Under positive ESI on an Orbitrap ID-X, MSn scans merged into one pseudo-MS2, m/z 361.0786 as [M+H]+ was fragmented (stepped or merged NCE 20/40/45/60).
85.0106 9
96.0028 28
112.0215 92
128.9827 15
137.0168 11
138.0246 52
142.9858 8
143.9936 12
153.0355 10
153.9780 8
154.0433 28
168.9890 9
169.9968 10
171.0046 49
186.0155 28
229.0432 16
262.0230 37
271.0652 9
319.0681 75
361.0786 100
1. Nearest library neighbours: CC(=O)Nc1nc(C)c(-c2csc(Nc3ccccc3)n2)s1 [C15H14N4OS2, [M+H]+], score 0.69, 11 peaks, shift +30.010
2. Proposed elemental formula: C16H16N4O2S2
3. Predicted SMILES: COc1ccccc1Nc1nc(-c2sc(NC(C)=O)nc2C)cs1
